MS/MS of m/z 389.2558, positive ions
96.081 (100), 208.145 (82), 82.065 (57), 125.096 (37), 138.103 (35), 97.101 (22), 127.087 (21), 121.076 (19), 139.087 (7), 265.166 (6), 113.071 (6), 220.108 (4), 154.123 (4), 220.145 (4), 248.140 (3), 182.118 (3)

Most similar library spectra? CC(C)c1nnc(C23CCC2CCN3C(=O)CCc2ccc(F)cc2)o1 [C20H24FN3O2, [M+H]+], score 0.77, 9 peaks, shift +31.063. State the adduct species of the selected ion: [M+H]+. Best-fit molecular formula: C21H32N4O3. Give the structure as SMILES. CC(C)c1nnc(C23CCC2CCN3C(=O)CNC(=O)CC2CCCCC2)o1. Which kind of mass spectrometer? Bruker timsTOF Pro 2. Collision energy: 40 eV. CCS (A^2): 196.4.
